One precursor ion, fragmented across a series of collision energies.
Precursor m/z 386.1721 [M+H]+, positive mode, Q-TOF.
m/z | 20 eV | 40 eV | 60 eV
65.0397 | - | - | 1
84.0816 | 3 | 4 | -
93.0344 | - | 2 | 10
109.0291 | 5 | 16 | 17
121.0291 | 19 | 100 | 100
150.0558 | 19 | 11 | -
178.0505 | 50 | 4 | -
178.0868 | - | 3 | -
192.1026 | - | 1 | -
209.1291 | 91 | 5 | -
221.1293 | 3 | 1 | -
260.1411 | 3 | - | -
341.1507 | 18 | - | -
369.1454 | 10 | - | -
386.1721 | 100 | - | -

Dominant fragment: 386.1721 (C20H24N3O5+) at low energy, 121.0291 (C7H5O2+) at high energy.
{"fragments": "341.1507 C19H21N2O4+; 209.1291 C11H17N2O2+; 178.0505 C9H8NO3+; 150.0558 C8H8NO2+; 121.0291 C7H5O2+; 109.0291 C6H5O2+", "formula": "C20H23N3O5", "smiles": "Cc1occc1C(=O)NC1CCN(C(=O)c2ccccc2OCC(N)=O)CC1", "name": "N-{1-[2-(carbamoylmethoxy)benzoyl]piperidin-4-yl}-2-methylfuran-3-carboxamide"}
